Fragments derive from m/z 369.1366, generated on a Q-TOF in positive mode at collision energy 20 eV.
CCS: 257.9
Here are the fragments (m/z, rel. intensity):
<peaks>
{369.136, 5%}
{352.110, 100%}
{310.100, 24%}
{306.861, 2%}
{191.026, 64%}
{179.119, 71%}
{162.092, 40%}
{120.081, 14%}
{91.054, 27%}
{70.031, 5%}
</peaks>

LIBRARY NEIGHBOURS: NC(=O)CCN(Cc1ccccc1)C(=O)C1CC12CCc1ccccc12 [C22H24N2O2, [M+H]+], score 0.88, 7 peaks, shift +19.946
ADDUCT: [M+H]+
CANDIDATE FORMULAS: C21H21ClN2O2 (+0.5 ppm), C11H16N10O5 (-3.2 ppm), C21H20O6 (+9.1 ppm); 104 CHNOPSFCl formulas within 10 ppm
FORMULA: C21H21ClN2O2
NEUTRAL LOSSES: H3N (ammonia) to 352.110
DIAGNOSTIC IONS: 91.054 = benzyl/tropylium
SMILES: c12ccc(Cl)cc1CC1C(C(=O)N(CCC(N)=O)Cc3ccccc3)C21
